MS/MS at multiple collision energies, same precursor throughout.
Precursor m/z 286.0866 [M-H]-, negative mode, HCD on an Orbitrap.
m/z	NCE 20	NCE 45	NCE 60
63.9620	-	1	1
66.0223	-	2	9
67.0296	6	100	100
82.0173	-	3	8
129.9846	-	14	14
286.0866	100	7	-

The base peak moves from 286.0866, C11H16N3O4S-, at the lowest energy to 67.0296, C3H3N2-, at the highest.
{"fragments": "129.9846 C3H2N2O2S-, 67.0296 C3H3N2-", "formula": "C11H17N3O4S", "smiles": "O=S(=O)(NC1CCOC2(CCOC2)C1)c1cn[nH]c1"}
